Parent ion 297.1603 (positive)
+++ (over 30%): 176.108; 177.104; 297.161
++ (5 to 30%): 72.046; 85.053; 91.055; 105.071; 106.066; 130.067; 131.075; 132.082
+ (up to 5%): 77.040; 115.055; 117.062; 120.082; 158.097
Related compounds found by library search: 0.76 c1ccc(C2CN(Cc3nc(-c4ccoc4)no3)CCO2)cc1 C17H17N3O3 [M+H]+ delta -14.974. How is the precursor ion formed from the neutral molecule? [M+H]+. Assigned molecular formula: C18H20N2O2. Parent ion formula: C18H21N2O2+. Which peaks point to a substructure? 91.055 = benzyl/tropylium. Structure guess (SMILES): O=C(CN1CCOCC1c1ccccc1)Nc1ccccc1. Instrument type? Bruker timsTOF Pro 2. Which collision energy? 20/40/60 eV combined. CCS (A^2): 168.2.
